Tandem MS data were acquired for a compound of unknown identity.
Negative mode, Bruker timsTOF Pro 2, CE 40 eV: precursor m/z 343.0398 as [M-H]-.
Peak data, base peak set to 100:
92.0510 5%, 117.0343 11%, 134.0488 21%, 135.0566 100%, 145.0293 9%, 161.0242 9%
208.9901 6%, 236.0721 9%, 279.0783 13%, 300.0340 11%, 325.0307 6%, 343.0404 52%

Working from [M-H]-: M = 343.0398 + 1.0073 = 344.0471 Da.
Filtering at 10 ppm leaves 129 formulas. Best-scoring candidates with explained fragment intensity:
C8H14ClFN6O4S +0.3 ppm, 100%
C16H12N2O5S +1.1 ppm, 100%
C9H18ClN4O4PS -1.2 ppm, 100%
C10H18Cl2N4O3S -1.7 ppm, 95%
C13H13FN2O6S -2.2 ppm, 100%
Coverage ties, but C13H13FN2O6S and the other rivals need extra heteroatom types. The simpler C16H12N2O5S is right (+1.1 ppm; RDBE 12).
Working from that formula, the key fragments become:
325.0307 C16H9N2O4S-, loss of water (H2O)
300.0340 C15H10NO4S-, loss of isocyanic acid (CHNO)
208.9901 C9H5O4S-, loss of C7H6N2O
145.0293 C9H5O2-, loss of C7H6N2O3S
135.0566 C7H7N2O-, loss of C9H4O4S
134.0488 C7H6N2O-, loss of C9H5O4S
117.0343 C8H5O-, loss of C8H6N2O4S
92.0510 C6H6N-, loss of C10H5NO5S
Fragment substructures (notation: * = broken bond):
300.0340 *c1cccc(NS(=O)(=O)c2ccc3oc(=O)ccc3c2)c1
208.9901 *S(=O)(=O)c1ccc2oc(=O)ccc2c1
145.0293 *c1ccc2oc(=O)ccc2c1
135.0566 *Nc1cccc(C(N)=O)c1
Record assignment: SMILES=NC(=O)c1cccc(NS(=O)(=O)c2ccc3oc(=O)ccc3c2)c1; formula=C16H12N2O5S
